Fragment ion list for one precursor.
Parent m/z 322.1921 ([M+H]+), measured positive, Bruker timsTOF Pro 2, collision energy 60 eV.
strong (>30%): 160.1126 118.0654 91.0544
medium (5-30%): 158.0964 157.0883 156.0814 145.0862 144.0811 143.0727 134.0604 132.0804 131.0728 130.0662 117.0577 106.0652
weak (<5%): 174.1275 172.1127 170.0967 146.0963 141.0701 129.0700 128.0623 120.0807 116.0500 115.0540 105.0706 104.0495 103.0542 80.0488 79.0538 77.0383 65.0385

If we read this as [M+H]+, the neutral should be 322.1921 - 1.0073 = 321.1848 Da.
10 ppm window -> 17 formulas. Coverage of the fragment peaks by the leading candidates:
C17H24FN3O2 -1.3 ppm, 98%
C20H23N3O +2.2 ppm, 98%
C18H28NO2P -2.9 ppm, 98%
Tie-break: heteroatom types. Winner C20H23N3O (+2.2 ppm, RDBE 11); runner-up C17H24FN3O2 needs more element kinds.
Assigned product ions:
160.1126 C11H14N+, loss of C9H10N2O
158.0964 C11H12N+, loss of C9H12N2O
156.0814 C11H10N+, loss of C9H14N2O
134.0604 C8H8NO+, loss of C12H16N2
131.0728 C9H9N+, loss of C11H15N2O
130.0662 C9H8N+, loss of C11H16N2O
118.0654 C8H8N+, loss of C12H16N2O
117.0577 C8H7N+, loss of C12H17N2O
91.0544 C7H7+, loss of C13H17N3O; benzyl/tropylium
Product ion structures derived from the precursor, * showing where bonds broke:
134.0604 *Cc1cccc(C(N)=O)c1
Confirmed: NC(=O)c1cccc(CN2Cc3ccccc3N3CCCC3C2)c1 (C20H23N3O).
